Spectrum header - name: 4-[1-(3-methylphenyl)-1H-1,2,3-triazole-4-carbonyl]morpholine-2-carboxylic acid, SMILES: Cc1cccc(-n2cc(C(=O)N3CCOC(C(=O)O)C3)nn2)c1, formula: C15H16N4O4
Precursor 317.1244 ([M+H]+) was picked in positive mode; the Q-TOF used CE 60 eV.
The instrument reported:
160.075  40
159.068  14
158.060  28
145.053  13
144.081  16
144.069  9
143.073  20
142.066  11
130.065  82
120.081  9
117.058  63
115.054  21
105.070  11
103.054  45
91.054  100
77.039  24
Ion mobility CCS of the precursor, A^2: 174.1
